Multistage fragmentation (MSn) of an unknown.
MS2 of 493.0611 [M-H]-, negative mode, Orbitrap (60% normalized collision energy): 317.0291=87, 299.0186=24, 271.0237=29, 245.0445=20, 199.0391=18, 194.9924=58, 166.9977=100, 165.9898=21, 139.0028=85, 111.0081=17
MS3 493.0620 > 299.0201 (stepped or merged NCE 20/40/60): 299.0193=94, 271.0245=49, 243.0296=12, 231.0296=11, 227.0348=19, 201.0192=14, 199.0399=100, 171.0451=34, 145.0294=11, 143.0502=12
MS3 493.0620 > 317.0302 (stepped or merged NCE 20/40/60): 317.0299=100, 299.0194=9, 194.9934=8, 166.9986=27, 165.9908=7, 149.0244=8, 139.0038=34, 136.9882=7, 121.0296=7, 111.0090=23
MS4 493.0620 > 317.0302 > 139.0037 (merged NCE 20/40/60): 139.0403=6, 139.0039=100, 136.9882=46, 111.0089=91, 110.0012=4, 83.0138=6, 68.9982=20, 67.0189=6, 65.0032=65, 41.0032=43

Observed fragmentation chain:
C21H17O14- -(C6H10O7)-> C15H7O7-
C21H17O14- -(C6H8O6)-> C15H9O8- -(C9H6O4)-> C6H3O4-
{"formula": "C21H18O14", "smiles": "O=C(O)C1OC(Oc2c(O)cc(O)c3c(=O)c(O)c(-c4ccc(O)c(O)c4)oc23)C(O)C(O)C1O", "name": "Hibifolin", "main_family": "Malvaceae"}
